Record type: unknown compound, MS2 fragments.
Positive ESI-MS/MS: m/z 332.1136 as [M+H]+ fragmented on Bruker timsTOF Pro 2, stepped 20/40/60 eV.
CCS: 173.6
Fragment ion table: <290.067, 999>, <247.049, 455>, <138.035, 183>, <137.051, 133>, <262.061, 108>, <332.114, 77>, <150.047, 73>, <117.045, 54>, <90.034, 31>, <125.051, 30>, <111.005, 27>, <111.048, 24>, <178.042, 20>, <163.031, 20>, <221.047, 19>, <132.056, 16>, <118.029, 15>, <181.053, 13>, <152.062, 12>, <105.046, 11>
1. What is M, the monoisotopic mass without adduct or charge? 331.1056
2. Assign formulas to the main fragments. 290.067 C10H8F4N5O+; 138.035 C7H5FNO+; 90.034 C6H4N+
3. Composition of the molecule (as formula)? C13H13F4N5O
4. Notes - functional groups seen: amide, benzene ring, trifluoromethyl, aryl fluoride
5. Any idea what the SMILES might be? CC(C)n1nnnc1-c1ccc(NC(=O)CC(F)(F)F)cc1F
